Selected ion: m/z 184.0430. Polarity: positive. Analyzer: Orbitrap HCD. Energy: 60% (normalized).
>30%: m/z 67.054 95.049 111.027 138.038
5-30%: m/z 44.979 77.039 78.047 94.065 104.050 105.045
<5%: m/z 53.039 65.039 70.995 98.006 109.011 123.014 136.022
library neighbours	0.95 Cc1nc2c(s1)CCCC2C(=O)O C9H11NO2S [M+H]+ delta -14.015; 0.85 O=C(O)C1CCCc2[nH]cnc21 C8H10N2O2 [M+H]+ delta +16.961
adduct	[M+H]+
neutral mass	183.0354
candidate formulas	C6H3F2N5 (+0.4 ppm), C8H9NO2S (+1.8 ppm), C5H10FNO3S (-4.5 ppm)
formula	C8H9NO2S
neutral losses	CH2O2 (formic acid (or H2O + CO)) to 138.038
smiles	O=C(O)C1CCCc2scnc21
